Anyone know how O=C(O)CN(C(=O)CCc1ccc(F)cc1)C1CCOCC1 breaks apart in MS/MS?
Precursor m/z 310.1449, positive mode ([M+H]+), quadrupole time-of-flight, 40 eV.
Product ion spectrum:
76.040/3
77.039/2
85.065/10
88.040/25
103.055/33
109.045/87
114.092/4
123.061/100
160.098/26
